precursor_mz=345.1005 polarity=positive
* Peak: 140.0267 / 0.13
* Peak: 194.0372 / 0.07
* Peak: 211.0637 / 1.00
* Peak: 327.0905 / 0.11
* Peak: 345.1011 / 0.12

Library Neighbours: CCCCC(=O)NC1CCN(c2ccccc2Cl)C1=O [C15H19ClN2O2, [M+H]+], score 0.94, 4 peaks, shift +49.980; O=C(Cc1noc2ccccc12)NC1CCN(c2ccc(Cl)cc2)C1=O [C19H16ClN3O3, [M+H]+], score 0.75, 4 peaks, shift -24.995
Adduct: [M+H]+
Neutral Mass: 344.0928
Formula: C18H17ClN2O3
Fragments: 327.0905 C18H16ClN2O2+; 211.0637 C10H12ClN2O+; 194.0372 C10H9ClNO+; 140.0267 C7H7ClN+
Name: N-[1-(2-chlorophenyl)-2-oxopyrrolidin-3-yl]-2-(3-hydroxyphenyl)acetamide
Smiles: C1CC(NC(=O)Cc2cccc(O)c2)C(=O)N1c1ccccc1Cl
Instrument: Bruker timsTOF Pro 2
Collision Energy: 20 eV
Ccs: 179.7
